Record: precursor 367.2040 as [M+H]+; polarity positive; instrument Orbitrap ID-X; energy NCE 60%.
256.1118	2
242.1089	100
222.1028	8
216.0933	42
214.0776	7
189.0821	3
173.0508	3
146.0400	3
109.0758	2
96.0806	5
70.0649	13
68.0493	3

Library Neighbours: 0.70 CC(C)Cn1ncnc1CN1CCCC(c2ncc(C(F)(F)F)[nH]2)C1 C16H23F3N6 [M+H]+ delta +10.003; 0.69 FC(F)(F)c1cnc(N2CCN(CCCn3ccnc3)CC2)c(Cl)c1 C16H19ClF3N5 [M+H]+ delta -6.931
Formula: C20H23FN6
Fragments: 242.1089 C14H13FN3+, 222.1028 C14H12N3+, 216.0933 C12H11FN3+, 214.0776 C12H9FN3+, 70.0649 C4H8N+
Name: 5-fluoro-4-{4-[2-(4-methyl-1H-pyrazol-1-yl)ethyl]piperazin-1-yl}-6-phenylpyrimidine
Smiles: Cc1cnn(CCN2CCN(c3ncnc(-c4ccccc4)c3F)CC2)c1
